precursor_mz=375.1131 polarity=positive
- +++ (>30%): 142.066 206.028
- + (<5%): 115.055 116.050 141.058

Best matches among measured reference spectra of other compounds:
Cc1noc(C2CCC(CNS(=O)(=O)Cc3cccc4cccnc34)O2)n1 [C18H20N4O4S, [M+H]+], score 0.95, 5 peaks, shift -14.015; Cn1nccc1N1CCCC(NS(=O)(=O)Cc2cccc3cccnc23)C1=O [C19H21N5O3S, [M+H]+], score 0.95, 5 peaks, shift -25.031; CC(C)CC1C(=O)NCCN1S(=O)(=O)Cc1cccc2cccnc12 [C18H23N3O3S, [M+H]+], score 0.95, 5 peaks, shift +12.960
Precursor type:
[M+H]+
Formula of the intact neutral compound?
C17H18N4O4S
Annotate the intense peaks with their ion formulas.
206.028 C10H8NO2S+; 142.066 C10H8N+
What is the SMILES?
Cc1nnc(C2CN(S(=O)(=O)Cc3cccc4cccnc34)CCO2)o1
Which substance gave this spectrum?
8-({[2-(5-methyl-1,3,4-oxadiazol-2-yl)morpholin-4-yl]sulfonyl}methyl)quinoline
Instrument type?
Bruker timsTOF Pro 2
Collision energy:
20/40/60 eV combined
Collision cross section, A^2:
178.8
